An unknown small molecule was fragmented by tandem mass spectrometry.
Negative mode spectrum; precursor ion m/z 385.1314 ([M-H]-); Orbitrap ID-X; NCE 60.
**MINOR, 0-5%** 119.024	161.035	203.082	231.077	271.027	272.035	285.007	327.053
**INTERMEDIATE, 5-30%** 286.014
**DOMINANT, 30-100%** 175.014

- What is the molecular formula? C21H23ClN2O3
- Write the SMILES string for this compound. CCCN1C(=O)C(C)(C)COc2ccc(NC(=O)c3ccc(Cl)cc3)cc21
